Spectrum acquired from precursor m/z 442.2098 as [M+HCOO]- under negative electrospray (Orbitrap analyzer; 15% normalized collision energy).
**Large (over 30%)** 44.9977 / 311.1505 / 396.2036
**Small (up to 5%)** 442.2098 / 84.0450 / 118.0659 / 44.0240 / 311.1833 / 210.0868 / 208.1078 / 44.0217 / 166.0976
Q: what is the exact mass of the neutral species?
397.2114
Which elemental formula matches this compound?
C21H27N5O3
In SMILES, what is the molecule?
O=C(Nc1cnn(CC2CCCO2)c1)NC(CN1CCCC1=O)c1ccccc1
